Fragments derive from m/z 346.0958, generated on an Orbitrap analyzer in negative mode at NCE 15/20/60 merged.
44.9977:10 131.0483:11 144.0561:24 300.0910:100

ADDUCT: [M+HCOO]-
CANDIDATE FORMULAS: C15H16N3O2P (-1.4 ppm), C14H20FNOS2 (+1.9 ppm), C16H16ClN3O (-2.0 ppm), C13H19NO5S (-2.6 ppm), C11H13F2N5O3 (-3.5 ppm); 16 CHNOPSFCl formulas within 5 ppm
FORMULA: C16H16ClN3O
FRAGMENTS: 300.0910 C16H15ClN3O-; 144.0561 C8H6N3-; 131.0483 C7H5N3-
NEUTRAL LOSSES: CH2O2 (formic acid from the adduct) to 300.0910
SMILES: OCCNc1nc2ccccc2n1Cc1cccc(Cl)c1
